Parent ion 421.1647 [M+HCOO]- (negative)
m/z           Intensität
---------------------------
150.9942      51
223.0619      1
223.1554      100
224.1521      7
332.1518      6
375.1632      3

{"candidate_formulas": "C19H25ClN4O2 (-0.3 ppm), C16H26ClFN4O3 (-3.3 ppm), C17H24N6O2S (-4.4 ppm), C20H20N6O2 (+4.6 ppm); 94 CHNOPSFCl formulas within 10 ppm", "formula": "C19H25ClN4O2", "groups": "amide, secondary amine, urea, benzene ring, piperidine, aryl chloride", "smiles": "O=C(Cc1cccc(Cl)c1)N1CCC2C(C1)NC(=O)N2C1CCNCC1", "instrument": "Bruker timsTOF Pro 2", "collision_energy": "40 eV", "ccs": "204.6"}
